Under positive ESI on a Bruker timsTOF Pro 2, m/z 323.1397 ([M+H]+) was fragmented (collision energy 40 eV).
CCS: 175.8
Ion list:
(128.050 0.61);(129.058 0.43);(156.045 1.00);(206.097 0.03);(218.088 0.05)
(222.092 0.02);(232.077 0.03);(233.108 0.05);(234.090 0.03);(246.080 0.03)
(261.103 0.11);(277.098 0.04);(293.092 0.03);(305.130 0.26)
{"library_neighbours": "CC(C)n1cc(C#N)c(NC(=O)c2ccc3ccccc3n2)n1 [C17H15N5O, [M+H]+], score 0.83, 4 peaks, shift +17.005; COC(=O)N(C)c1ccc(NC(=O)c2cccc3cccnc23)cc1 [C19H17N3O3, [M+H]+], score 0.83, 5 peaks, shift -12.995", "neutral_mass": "322.1317", "candidate_formulas": "C19H18N2O3 (+2.1 ppm), C16H25ClF2S (-2.9 ppm), C14H18F4N2O2 (+6.2 ppm); 48 CHNOPSFCl formulas within 10 ppm", "formula": "C19H18N2O3", "fragments": "156.045 C10H6NO+; 129.058 C9H7N+; 128.050 C9H6N+", "smiles": "c1cc(OCC)c(CO)cc1NC(=O)c1cncc2ccccc12"}
